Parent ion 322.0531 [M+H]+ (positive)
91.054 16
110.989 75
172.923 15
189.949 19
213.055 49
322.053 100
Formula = C18H11NO3S
Fragments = 110.989 C5H3OS+
Groups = amide, benzene ring, thiophene
Smiles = O=C(Nc1ccc2c(=O)c3ccccc3oc2c1)c1cccs1
Instrument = Orbitrap ID-X
Collision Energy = merged NCE 20/45/60
